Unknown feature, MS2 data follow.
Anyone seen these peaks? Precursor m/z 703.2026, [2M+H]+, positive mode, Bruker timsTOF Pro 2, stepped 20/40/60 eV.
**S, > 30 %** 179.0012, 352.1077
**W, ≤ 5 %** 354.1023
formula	C16H18ClN3O4
smiles	O=C(O)CCN(CC1CCCO1)C(=O)c1cnn2cccc(Cl)c12
